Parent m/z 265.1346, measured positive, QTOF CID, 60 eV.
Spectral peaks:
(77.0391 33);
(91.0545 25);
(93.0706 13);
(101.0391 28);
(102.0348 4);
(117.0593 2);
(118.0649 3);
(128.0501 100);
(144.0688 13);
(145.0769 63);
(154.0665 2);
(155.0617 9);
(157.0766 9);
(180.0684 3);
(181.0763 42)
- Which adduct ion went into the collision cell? [M+H]+
- PRECURSOR_FORMULA: C17H17N2O+
- Calculated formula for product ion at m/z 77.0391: C6H5+
- Notable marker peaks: 77.0391 = phenyl
- Predicted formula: C17H16N2O
- Unsaturation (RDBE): 11
- Report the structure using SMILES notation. O=C(Nc1cccc2cccnc12)C1CC2C=CC1C2
